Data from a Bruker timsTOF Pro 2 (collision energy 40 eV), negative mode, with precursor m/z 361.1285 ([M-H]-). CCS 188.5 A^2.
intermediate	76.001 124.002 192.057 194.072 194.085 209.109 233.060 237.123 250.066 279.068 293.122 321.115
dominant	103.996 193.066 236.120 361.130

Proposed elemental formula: C18H17F3N4O
What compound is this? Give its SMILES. n1cc2c(C(=O)NCC(F)(F)F)cc(-c3ccccc3)nc2n1C(C)C
What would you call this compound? 6-phenyl-1-(propan-2-yl)-N-(2,2,2-trifluoroethyl)-1H-pyrazolo[3,4-b]pyridine-4-carboxamide
